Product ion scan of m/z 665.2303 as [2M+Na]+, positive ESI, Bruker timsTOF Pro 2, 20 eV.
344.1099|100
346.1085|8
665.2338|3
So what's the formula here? C17H20FNO2S
